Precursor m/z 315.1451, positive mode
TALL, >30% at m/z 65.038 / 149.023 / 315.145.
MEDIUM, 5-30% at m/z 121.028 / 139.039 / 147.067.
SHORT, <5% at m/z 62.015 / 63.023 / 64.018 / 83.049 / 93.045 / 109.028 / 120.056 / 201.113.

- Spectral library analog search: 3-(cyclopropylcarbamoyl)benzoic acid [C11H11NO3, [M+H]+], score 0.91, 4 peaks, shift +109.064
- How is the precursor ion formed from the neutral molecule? [M+H]+
- Neutral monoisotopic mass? 314.1379
- Formulas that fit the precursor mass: C16H18N4O3 (-0.2 ppm), C12H22F3N2O2P (+2.3 ppm), C13H27FO3S2 (-2.4 ppm), C10H24Cl2N6O (-3.3 ppm), C9H15FN10O2 (+4.7 ppm); 21 CHNOPSFCl formulas within 5 ppm
- Chemical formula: C16H18N4O3
- Substructures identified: amide, benzene ring
- Which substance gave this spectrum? 7-(2H-1,3-BENZODIOXOLE-5-CARBONYL)-3-(PROPAN-2-YL)-5H,6H,7H,8H-[1,2,4]TRIAZOLO[4,3-A]PYRAZINE
- Connectivity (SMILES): CC(C)c1nnc2n1CCN(C(=O)c1ccc3c(c1)OCO3)C2
- Instrument: Orbitrap ID-X, MSn scans merged into one pseudo-MS2
- CE: stepped or merged NCE 20/40/45/60
